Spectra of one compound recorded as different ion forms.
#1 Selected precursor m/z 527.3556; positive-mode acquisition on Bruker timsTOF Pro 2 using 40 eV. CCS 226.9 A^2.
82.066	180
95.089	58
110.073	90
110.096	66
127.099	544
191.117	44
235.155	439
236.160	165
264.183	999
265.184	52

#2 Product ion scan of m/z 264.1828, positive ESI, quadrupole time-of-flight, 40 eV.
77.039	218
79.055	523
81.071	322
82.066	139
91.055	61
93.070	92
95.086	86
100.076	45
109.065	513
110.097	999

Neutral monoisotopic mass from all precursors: 263.1742 from 527.3556 as [2M+H]+; 263.1755 from 264.1828 as [M+H]+.
formula: C13H21N5O
fragments: from the [M+H]+ precursor, 110.097 C7H12N+, 109.065 C7H9O+, 81.071 C6H9+, 79.055 C6H7+, 77.039 C6H5+
smiles: CCn1cc(CNC(=O)C2NCC23CCCC3)nn1
